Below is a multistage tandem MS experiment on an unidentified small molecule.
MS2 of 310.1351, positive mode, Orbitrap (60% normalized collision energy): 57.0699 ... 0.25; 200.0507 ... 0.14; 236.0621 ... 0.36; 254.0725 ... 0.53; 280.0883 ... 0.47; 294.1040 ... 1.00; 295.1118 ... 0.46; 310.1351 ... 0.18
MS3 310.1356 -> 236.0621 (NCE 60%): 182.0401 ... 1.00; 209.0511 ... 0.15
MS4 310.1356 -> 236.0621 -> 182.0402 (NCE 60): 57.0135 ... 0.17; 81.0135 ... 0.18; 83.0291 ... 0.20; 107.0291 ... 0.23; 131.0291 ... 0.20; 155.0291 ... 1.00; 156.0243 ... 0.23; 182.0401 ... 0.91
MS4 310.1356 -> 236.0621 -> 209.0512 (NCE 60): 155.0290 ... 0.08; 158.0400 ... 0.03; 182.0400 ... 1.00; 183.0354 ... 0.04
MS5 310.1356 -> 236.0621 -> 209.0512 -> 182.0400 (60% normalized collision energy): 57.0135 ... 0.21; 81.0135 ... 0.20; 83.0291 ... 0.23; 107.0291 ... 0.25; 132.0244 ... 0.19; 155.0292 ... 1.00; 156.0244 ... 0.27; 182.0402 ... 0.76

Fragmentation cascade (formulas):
C18H17FN3O+ -(C4H10O)-> C14H7FN3+ -(C2H2N2)-> C12H5FN+
C18H17FN3O+ -(C4H10O)-> C14H7FN3+ -(CHN)-> C13H6FN2+ -(CHN)-> C12H5FN+
1. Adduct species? [M+H]+
2. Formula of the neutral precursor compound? C18H16FN3O
3. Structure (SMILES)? CC(C)(C)c1nc2c3cc[nH]c(=O)c3c3cc(F)ccc3c2[nH]1
4. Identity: Pyridone 6
